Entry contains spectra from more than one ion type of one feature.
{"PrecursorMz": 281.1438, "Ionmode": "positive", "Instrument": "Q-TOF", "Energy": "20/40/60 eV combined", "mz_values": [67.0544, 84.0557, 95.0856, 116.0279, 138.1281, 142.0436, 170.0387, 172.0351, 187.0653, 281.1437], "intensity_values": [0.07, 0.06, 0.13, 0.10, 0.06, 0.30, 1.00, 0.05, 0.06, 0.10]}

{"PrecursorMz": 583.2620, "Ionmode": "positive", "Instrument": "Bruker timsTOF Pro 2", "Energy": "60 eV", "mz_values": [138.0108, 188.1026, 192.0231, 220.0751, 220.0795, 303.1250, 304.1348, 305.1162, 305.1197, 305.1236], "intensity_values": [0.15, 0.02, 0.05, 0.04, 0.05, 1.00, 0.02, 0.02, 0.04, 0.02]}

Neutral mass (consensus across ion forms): 280.1365 from 281.1438 as [M+H]+; 280.1364 from 583.2620 as [2M+Na]+
formula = C13H20N4OS
fragments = from the [2M+Na]+ precursor, 303.1250 C13H20N4NaOS+, 138.0108 C5H4N3S+
smiles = C1CC1C1(CNC(=O)C(C)Sc2nncn2C)CC1
name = N-({[1,1'-bi(cyclopropane)]-1-yl}methyl)-2-[(4-methyl-4H-1,2,4-triazol-3-yl)sulfanyl]propanamide
